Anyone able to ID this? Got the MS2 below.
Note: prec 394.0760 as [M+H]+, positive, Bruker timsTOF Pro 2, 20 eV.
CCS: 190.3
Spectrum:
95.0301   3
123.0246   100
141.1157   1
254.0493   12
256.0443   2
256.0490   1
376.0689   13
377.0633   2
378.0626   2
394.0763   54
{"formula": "C21H13ClFN3O2", "name": "N-[4-chloro-2-(3-hydroxyquinoxalin-2-yl)phenyl]-3-fluorobenzamide", "smiles": "O=C(Nc1ccc(Cl)cc1-c1nc2ccccc2nc1O)c1cccc(F)c1"}
